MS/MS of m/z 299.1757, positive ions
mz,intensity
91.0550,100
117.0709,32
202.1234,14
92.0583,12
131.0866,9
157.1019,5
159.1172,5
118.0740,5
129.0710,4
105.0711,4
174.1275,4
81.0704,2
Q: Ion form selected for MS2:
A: [M+H-NH3]+
Q: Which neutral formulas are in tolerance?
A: C10H27ClFN7O (0.0 ppm), C18H25N3O2 (+0.9 ppm), C15H26FN3O3 (-2.7 ppm), C13H26ClN7 (+3.7 ppm); 18 CHNOPSFCl formulas within 10 ppm
Q: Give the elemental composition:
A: C18H25N3O2
Q: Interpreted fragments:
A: 202.1234 C13H16NO+; 117.0709 C9H9+; 91.0550 C7H7+
Q: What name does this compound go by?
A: (2R)-1-(4-benzylpiperidine-1-carbonyl)pyrrolidine-2-carboxamide
Q: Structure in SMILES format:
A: C1(Cc2ccccc2)CCN(C(=O)N2CCCC2C(N)=O)CC1
Q: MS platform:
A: Bruker timsTOF Pro 2
Q: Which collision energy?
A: 40 eV
Q: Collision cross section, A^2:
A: 174.4
